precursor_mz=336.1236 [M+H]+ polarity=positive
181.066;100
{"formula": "C20H17NO4", "fragments": "181.066 C13H9O+", "groups": "lactone, amide, benzene ring, pyrrolidine", "smiles": "O=C1OCC2CN(C(=O)C3c4ccccc4Oc4ccccc43)CC12", "name": "rac-(3aR,6aS)-5-(9H-xanthene-9-carbonyl)-hexahydro-1H-furo[3,4-c]pyrrol-1-one", "instrument": "Bruker timsTOF Pro 2", "collision_energy": "40 eV", "ccs": "174.7"}
